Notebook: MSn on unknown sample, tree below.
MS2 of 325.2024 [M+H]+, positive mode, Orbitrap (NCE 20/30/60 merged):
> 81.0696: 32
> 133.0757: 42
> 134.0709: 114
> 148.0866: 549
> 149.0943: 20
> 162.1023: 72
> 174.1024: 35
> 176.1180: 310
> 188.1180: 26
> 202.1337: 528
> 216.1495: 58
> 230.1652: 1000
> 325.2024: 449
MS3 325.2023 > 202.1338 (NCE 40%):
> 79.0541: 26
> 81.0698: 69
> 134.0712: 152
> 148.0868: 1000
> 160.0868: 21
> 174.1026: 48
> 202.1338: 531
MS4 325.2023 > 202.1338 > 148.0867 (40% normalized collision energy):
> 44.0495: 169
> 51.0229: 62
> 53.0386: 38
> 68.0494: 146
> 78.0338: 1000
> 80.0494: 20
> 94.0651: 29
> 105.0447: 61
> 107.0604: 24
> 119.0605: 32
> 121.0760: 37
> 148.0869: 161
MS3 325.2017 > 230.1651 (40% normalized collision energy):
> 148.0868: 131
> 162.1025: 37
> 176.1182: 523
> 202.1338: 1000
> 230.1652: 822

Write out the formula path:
C19H25N4O+ -(C7H9NO)-> C12H16N3+ -(C4H6)-> C8H10N3+
C19H25N4O+ -(C5H5NO)-> C14H20N3+
Formula: C19H24N4O
Smiles: c1cc(OCC2CCCN(c3cc(C4CCC4)ncn3)C2)ccn1
